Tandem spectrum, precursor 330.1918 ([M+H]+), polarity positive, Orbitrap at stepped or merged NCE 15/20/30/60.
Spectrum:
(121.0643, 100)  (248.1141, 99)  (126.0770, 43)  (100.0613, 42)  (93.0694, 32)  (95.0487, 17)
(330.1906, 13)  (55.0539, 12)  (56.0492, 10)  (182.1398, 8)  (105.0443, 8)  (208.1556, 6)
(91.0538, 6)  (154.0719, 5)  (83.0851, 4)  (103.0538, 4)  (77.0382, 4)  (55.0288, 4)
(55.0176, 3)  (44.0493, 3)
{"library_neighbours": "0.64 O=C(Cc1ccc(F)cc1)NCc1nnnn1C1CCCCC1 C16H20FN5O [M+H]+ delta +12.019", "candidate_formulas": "C9H27N7O4S (0.0 ppm), C12H24ClN9 (+0.6 ppm), C17H23N5O2 (-2.0 ppm), C12H26F3N5S (-4.8 ppm); 14 CHNOPSFCl formulas within 5 ppm", "formula": "C17H23N5O2", "fragments": "248.1141 C11H14N5O2+, 126.0770 C4H8N5+, 121.0643 C8H9O+, 100.0613 C2H6N5+, 95.0487 C6H7O+, 93.0694 C7H9+, 56.0492 C3H6N+, 55.0539 C4H7+", "rdbe": "9", "smiles": "CC(Oc1ccccc1)C(=O)NCc1nnnn1C1CCCCC1"}
